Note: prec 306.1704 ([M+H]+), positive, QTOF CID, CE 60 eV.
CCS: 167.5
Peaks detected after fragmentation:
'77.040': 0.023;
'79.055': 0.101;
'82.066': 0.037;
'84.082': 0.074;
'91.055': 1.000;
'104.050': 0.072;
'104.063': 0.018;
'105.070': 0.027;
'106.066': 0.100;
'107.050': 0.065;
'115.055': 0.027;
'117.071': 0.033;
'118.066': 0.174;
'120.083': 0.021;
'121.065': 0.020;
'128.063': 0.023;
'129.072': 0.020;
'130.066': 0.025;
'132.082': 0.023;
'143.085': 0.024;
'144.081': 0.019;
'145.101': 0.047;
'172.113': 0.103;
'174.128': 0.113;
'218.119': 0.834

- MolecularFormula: C17H23NO4
- List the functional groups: ester, amide, methoxy, benzene ring, piperidine
- SMILES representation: CCOC(=O)C1CCCN(C(=O)C(OC)c2ccccc2)C1
